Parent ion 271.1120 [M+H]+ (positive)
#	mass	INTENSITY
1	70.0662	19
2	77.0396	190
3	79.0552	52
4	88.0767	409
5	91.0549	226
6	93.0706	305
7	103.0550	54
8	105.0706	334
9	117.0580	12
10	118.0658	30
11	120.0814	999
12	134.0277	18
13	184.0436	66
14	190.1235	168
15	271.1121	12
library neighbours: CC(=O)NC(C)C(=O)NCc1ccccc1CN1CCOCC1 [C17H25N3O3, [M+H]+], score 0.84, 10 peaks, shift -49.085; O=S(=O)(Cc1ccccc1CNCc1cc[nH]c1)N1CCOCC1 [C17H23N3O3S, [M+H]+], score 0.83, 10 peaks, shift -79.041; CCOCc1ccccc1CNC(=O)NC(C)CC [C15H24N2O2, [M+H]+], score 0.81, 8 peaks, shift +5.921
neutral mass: 270.1038
candidate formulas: C9H19FN2O4S (-0.9 ppm), C10H12F2N6O (+2.4 ppm), C12H18N2O3S (+3.4 ppm); 28 CHNOPSFCl formulas within 10 ppm
formula: C12H18N2O3S
smiles: NCc1ccccc1CS(=O)(=O)N1CCOCC1
name: 1-{2-[(morpholine-4-sulfonyl)methyl]phenyl}methanamine
instrument: Bruker timsTOF Pro 2
collision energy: stepped 20/40/60 eV
ccs: 161.4
